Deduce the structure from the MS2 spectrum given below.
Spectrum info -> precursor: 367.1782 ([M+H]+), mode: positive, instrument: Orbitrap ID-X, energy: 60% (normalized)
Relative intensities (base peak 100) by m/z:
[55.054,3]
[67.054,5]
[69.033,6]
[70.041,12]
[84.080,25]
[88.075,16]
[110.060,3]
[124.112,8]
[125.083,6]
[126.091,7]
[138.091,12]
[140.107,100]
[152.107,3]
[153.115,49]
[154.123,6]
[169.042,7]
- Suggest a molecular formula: C19H27ClN2O3
- 2D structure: CC(C)(Oc1ccc(Cl)cc1)C(=O)NCC1(N2CCOCC2)CCC1
